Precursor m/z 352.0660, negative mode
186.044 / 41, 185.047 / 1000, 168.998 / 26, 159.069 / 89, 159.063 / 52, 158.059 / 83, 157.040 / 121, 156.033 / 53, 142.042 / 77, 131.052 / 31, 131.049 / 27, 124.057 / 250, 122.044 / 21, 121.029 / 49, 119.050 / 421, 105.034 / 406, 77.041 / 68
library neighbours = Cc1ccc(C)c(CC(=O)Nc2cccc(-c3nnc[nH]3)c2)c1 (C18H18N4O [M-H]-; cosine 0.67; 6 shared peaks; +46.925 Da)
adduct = [M-H]-
neutral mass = 353.0733
candidate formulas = C16H16FNO5S (-0.1 ppm), C10H15F4NO8 (-0.3 ppm), C10H16ClN5O7 (-1.6 ppm), C16H19NO4S2 (-6.4 ppm); 113 CHNOPSFCl formulas within 10 ppm
formula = C16H16FNO5S
fragments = 124.057 C7H7FN-, 121.029 C7H5O2-, 119.050 C8H7O-, 105.034 C7H5O-
rdbe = 9
smiles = COc1ccc(CC(=O)O)cc1S(=O)(=O)N(C)c1ccc(F)cc1
instrument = Bruker timsTOF Pro 2
collision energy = 60 eV
ccs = 183.4
